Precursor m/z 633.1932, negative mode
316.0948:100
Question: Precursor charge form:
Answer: [2M-H]-
Question: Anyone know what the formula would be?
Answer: C15H15N3O5
Question: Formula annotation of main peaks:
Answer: 316.0948 C15H14N3O5-
Question: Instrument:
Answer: Bruker timsTOF Pro 2
Question: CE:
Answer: 20 eV
Question: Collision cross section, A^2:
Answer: 227.5
